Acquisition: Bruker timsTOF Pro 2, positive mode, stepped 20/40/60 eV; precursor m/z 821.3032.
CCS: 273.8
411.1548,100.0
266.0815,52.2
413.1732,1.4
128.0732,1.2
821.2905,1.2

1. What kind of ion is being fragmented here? [2M+H]+
2. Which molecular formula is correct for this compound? C22H22N2O6
3. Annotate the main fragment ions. 411.1548 C22H23N2O6+, 266.0815 C16H12NO3+
4. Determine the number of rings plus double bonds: 13
5. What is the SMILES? O=C(Nc1cccc(C(=O)N2CCC(O)(C(=O)O)CC2)c1)C1Cc2ccccc2O1
